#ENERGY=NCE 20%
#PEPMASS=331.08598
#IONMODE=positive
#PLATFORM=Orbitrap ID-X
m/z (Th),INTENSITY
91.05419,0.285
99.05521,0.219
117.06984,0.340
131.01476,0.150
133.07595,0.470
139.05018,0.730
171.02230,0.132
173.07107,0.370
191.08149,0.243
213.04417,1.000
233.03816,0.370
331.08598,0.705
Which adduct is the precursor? [M+H]+
Chemical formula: C15H14N4O3S
Structure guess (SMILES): Cc1cc(NC(=O)CSc2nnc(Cc3ccccc3)o2)no1
